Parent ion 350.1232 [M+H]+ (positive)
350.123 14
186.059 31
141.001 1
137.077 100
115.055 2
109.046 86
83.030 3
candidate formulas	C10H25ClN3O6P (-2.9 ppm), C18H20FNO3S (+3.2 ppm), C10H25ClFN5OS2 (-4.0 ppm), C13H27Cl2FNO2P (+5.4 ppm), C11H24ClNO9 (+5.6 ppm); 76 CHNOPSFCl formulas within 10 ppm
formula	C18H20FNO3S
precursor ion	C18H21FNO3S+
fragments	137.077 C9H10F+; 109.046 C7H6F+
smiles	CC(C)(C(=O)NCCS(=O)(=O)c1ccccc1)c1ccccc1F
instrument	Bruker timsTOF Pro 2
collision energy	stepped 20/40/60 eV
ccs	177.1
